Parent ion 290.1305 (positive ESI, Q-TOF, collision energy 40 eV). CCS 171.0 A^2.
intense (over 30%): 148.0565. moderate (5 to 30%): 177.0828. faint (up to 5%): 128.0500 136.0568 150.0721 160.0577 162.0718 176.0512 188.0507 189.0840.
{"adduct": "[M+H]+", "formula": "C15H16FN3O2", "smiles": "CCN1CN(C(=O)Cc2c[nH]c3cc(F)ccc23)CC1=O", "name": "3-ethyl-1-[2-(6-fluoro-1H-indol-3-yl)acetyl]imidazolidin-4-one"}
